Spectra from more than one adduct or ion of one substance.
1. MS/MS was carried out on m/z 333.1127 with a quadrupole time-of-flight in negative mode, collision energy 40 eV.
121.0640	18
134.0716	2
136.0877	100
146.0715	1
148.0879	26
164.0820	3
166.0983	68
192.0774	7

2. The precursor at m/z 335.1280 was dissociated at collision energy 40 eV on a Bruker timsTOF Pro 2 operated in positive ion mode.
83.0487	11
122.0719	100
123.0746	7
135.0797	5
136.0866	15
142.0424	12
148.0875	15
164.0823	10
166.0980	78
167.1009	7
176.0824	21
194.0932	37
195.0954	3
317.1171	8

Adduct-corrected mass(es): 334.1200 from 333.1127 as [M-H]-, 334.1207 from 335.1280 as [M+H]+.
Which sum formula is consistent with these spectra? C16H19ClN4O2
MS2 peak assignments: from the [M+H]+ precursor, 194.0932 C9H12N3O2+, 176.0824 C9H10N3O+, 166.0980 C8H12N3O+, 148.0875 C8H10N3+, 122.0719 C6H8N3+
Deduced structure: Cc1ccc(NC(=O)Cc2nnc(C3CCOCC3)[nH]2)cc1Cl
